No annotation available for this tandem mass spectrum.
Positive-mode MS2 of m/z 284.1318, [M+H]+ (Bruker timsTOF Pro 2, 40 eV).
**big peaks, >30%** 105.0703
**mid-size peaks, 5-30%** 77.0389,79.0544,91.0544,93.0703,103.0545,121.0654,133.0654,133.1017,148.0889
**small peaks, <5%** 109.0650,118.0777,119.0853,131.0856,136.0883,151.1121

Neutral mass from [M+H]+: 284.1318 - 1.0073 = 283.1245 Da.
formula_candidates=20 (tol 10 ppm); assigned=C14H21NO3S; error=+1.1 ppm; rdbe=5
Identify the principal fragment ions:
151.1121 C10H15O+, loss of C4H7NO2S
148.0889 C10H12O+, loss of C4H10NO2S
133.1017 C10H13+, loss of C4H9NO3S
121.0654 C8H9O+, loss of C6H13NO2S
105.0703 C8H9+, loss of C6H13NO3S
103.0545 C8H7+, loss of C6H15NO3S
93.0703 C7H9+, loss of C7H13NO3S
91.0544 C7H7+, loss of C7H15NO3S; benzyl/tropylium
77.0389 C6H5+, loss of C8H17NO3S; phenyl
Assign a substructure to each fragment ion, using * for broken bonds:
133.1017 *c1cc(C)c(C(C)C)cc1*
121.0654 *c1cc(*)c(OC)cc1C
The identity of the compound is C=CCNS(=O)(=O)c1cc(C(C)C)c(C)cc1OC, formula C14H21NO3S.
